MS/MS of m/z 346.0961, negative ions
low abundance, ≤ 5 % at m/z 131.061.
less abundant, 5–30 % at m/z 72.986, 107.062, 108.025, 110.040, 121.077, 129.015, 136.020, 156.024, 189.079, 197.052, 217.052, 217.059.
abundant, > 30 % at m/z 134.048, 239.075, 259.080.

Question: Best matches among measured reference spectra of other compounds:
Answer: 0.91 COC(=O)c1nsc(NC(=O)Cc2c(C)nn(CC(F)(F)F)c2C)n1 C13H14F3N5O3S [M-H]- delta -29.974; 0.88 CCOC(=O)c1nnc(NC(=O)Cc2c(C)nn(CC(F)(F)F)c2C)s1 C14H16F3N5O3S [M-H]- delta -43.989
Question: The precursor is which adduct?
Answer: [M-H]-
Question: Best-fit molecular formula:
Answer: C13H16F3N5OS
Question: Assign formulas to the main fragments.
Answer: 217.059 C9H8F3N2O-; 156.024 C5H6N3OS-; 131.061 C8H7N2-; 121.077 C7H9N2-; 107.062 C6H7N2-
Question: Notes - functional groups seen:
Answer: amide, pyrazole, trifluoromethyl
Question: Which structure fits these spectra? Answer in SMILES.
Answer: CCc1nnc(NC(=O)Cc2c(C)nn(CC(F)(F)F)c2C)s1
Question: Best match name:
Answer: 2-[3,5-dimethyl-1-(2,2,2-trifluoroethyl)-1H-pyrazol-4-yl]-N-(5-ethyl-1,3,4-thiadiazol-2-yl)acetamide
Question: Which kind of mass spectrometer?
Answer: Bruker timsTOF Pro 2
Question: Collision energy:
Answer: 60 eV
Question: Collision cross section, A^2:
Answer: 193.7
